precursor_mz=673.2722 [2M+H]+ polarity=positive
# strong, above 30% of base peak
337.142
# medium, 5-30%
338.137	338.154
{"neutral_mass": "336.1335", "formula": "C17H16N6O2", "instrument": "Bruker timsTOF Pro 2", "collision_energy": "20 eV", "ccs": "238.6"}
